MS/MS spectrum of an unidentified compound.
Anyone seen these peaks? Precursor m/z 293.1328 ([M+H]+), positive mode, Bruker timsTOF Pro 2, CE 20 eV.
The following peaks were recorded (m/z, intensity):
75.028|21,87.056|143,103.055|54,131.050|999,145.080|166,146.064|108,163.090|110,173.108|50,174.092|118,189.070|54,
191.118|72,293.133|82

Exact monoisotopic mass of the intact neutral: 292.1245. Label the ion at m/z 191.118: C11H15N2O+. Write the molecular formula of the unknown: C15H20N2O2S. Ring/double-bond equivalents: 7. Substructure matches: amide, lactam, thioether, benzene ring. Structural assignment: c1cccc(C2CC(=O)NCCN2C(=O)C(C)SC)c1.
